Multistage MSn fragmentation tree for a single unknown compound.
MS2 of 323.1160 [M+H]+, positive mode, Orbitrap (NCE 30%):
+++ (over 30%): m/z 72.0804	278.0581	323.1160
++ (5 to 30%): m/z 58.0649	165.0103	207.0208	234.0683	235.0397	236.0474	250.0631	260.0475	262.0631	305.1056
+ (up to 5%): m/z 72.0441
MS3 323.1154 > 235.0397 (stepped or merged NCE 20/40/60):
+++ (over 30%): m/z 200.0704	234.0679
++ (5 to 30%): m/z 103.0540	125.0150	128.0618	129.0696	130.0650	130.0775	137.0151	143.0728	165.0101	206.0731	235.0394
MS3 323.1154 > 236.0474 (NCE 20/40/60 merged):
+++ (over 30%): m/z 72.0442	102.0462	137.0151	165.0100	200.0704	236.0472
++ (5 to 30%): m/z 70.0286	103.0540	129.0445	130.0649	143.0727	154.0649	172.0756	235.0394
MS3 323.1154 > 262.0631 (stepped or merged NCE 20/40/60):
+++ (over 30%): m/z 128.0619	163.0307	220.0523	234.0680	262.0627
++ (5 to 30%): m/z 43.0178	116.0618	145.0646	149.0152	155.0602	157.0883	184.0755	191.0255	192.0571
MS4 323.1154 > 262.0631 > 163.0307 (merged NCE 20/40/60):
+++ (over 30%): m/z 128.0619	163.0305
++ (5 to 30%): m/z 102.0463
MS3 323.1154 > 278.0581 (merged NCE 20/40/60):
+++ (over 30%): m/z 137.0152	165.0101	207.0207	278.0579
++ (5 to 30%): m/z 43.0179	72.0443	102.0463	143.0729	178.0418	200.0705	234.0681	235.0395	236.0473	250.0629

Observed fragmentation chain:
C16H20ClN2O3+ -(C4H9NO)-> C12H11ClNO2+
C16H20ClN2O3+ -(C2H7NO)-> C14H13ClNO2+ -(C4H5NO2)-> C10H8Cl+
C16H20ClN2O3+ -(C2H7N)-> C14H13ClNO3+
{"formula": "C16H19ClN2O3", "smiles": "CC(=O)C1=C(O)C(=O)N(CCN(C)C)C1c1ccc(Cl)cc1"}
